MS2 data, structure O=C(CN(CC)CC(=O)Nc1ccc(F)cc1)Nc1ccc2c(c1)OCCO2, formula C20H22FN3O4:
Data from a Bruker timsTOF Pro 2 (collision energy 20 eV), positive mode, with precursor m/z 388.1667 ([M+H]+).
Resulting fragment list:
strong [>30%]: m/z 209.1095 / 249.1241 / 388.1677
medium [5-30%]: m/z 164.0713
CCS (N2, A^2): 199.6
